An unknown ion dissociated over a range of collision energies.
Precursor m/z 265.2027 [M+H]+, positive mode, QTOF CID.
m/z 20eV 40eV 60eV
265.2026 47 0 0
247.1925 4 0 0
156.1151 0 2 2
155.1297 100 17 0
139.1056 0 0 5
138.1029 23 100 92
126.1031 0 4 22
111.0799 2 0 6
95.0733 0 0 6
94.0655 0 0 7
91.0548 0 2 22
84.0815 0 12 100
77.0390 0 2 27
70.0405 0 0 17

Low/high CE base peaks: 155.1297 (C7H15N4+) / 84.0815 (C5H10N+).
fragments: 155.1297 C7H15N4+; 138.1029 C7H12N3+; 126.1031 C6H12N3+; 91.0548 C7H7+; 84.0815 C5H10N+; 77.0390 C6H5+; 70.0405 C2H4N3+
formula: C14H24N4O
smiles: CC(C)(C)c1nc(CNC(=O)CCC2CCC2)n[nH]1
